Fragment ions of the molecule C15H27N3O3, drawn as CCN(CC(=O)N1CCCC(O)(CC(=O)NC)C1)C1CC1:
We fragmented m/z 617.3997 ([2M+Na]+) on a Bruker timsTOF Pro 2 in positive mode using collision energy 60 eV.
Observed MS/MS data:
above 30% of base peak: m/z 320.1952
5-30%: m/z 292.1633
below 5%: m/z 223.1049
Collision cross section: 240.2
